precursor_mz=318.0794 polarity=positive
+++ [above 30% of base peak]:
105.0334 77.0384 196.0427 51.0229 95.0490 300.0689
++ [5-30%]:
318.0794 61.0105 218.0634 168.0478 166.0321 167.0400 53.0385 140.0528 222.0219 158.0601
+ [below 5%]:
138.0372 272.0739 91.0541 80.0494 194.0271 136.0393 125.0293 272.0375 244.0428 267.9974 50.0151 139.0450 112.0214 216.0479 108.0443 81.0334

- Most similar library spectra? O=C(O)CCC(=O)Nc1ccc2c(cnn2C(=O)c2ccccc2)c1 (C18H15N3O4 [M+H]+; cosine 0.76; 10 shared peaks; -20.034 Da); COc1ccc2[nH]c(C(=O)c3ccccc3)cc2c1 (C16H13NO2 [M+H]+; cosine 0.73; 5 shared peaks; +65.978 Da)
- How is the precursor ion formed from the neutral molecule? [M+H]+
- Neutral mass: 317.0722
- Candidate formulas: C16H15NO4S (-0.2 ppm), C9H9F6N5O (+3.1 ppm), C13H16FNO5S (-3.8 ppm), C9H12FN7O3S (+4.7 ppm); 31 CHNOPSFCl formulas within 5 ppm
- Molecular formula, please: C16H15NO4S
- SMILES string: O=C(O)CC1CC(C(=O)c2ccccc2)=C2SCCN2C1=O
- Which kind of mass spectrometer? Orbitrap ID-X, MSn scans merged into one pseudo-MS2
- Which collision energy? stepped or merged NCE 20/30/40/60
